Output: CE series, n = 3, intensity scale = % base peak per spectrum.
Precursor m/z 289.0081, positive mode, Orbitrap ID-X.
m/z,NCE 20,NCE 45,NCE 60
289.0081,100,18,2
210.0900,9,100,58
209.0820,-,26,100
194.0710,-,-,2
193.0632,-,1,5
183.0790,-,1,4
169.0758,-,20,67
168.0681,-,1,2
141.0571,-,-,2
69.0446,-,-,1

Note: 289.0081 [C12H10BrN4+] is the top peak at low CE, replaced by 209.0820 [C12H9N4+] once the energy is high.
What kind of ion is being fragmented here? [M+H]+. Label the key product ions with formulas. 210.0900 C12H10N4+; 209.0820 C12H9N4+. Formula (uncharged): C12H9BrN4. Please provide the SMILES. Nc1nccc(-c2c[nH]c3ccc(Br)cc23)n1. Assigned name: 4-(5-bromo-1H-indol-3-yl)pyrimidin-2-amine. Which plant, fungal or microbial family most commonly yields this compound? Polyclinidae.
